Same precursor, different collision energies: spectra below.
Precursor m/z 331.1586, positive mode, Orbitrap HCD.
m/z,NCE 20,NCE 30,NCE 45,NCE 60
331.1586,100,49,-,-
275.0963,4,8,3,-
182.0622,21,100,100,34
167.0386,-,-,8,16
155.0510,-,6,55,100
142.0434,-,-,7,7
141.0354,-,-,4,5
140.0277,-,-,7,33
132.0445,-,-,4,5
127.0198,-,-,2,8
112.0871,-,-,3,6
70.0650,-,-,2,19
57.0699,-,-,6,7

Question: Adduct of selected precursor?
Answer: [M+H]+
Question: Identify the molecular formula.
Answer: C17H22N4OS
Question: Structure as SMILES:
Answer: CC(C)c1nnc2sc(COc3ccc(C(C)(C)C)cc3)nn12
